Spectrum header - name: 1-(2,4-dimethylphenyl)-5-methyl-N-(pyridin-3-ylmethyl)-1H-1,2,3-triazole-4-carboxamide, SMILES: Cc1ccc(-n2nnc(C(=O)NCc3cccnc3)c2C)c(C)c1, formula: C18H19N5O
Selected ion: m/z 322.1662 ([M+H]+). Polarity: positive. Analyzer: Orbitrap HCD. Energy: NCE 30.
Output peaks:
92.049 83 C6H6N+
93.057 38 C6H7N+
109.076 6 C6H9N2+
135.055 49 C7H7N2O+
145.089 27
146.096 40
158.096 37
159.104 17
160.112 93
174.115 6
186.091 100
188.107 5
202.110 45
265.133 8
322.166 97 C18H20N5O+
